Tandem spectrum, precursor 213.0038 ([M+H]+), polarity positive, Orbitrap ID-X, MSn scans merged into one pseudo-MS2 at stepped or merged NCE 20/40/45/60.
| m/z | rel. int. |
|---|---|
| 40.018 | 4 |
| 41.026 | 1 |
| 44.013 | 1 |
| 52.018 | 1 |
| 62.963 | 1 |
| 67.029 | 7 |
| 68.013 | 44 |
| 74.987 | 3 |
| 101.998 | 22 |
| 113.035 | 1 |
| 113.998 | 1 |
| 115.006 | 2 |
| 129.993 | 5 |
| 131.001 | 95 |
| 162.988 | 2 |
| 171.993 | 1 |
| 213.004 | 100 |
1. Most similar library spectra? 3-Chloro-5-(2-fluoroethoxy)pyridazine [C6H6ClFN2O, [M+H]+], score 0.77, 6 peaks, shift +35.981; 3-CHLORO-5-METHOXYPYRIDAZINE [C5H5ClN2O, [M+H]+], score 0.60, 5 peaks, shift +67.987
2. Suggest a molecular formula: C6H4ClF3N2O
3. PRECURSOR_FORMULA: C6H5ClF3N2O+
4. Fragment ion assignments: 131.001 C4H4ClN2O+; 101.998 C3H3ClN2+; 67.029 C3H3N2+
5. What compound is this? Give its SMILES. FC(F)(F)COc1cnnc(Cl)c1
6. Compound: 3-Chloro-5-(2,2,2-trifluoroethoxy)pyridazine
